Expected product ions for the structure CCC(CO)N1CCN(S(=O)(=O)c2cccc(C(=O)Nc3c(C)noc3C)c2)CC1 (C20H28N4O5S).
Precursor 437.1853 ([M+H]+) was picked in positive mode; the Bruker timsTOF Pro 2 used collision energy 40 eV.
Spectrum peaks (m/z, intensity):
  127.1234 : 999 "C7H15N2+"
  253.0647 : 306
  83.0612 : 282 "C4H7N2+"
  325.1222 : 153 "C15H21N2O4S+"
  155.1182 : 125 "C8H15N2O+"
  84.0687 : 111 "C4H8N2+"
  85.0770 : 100 "C4H9N2+"
  437.1855 : 55 "C20H29N4O5S+"
  322.1225 : 39 "C15H20N3O3S+"
  125.1080 : 38 "C7H13N2+"
  323.1192 : 37 "C14H19N4O3S+"
  98.0972 : 35 "C6H12N+"
